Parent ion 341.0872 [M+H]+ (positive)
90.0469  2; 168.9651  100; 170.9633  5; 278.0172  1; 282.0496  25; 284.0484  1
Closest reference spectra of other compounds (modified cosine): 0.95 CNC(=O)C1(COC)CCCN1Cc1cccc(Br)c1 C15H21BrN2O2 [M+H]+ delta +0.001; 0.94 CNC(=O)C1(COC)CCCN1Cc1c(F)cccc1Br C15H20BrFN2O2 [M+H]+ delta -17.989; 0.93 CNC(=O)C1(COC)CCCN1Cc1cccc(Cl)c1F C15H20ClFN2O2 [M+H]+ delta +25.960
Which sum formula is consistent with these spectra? C15H21BrN2O2
Precursor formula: C15H22BrN2O2+
Anyone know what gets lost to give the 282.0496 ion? C2H5NO
Tentative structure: CNC(=O)C1(COC)CCCN1Cc1ccccc1Br
What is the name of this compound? 1-[(2-bromophenyl)methyl]-2-(methoxymethyl)-N-methylpyrrolidine-2-carboxamide
MS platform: Bruker timsTOF Pro 2
Which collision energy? 40 eV
